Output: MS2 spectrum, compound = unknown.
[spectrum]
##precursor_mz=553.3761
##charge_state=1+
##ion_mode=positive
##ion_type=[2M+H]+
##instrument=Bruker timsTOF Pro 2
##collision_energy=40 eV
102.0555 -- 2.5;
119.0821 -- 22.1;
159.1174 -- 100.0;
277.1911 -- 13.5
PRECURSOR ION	C32H49N4O4+
FRAGMENTS	277.1911 C16H25N2O2+; 159.1174 C12H15+; 119.0821 C4H11N2O2+
FORMULA	C16H24N2O2
RDBE	6
GROUPS	amide; methoxy; primary amine; benzene ring
SMILES	COC(CN)C(=O)NC(C)c1ccc2c(c1)CCCC2
